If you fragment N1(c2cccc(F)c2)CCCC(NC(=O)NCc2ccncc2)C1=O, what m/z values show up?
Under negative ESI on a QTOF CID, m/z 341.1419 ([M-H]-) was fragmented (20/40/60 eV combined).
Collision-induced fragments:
tall [above 30% of base peak]: 341.1409 [C18H18FN4O2-] | medium [5-30%]: 78.0353 [C5H4N-] 110.0399 [C6H5FN-] 189.0478 [C10H6FN2O-] | short [below 5%]: 97.0053 [C3HN2O2-] 136.0551 [C8H7FN-] 207.0939 [C11H12FN2O-]
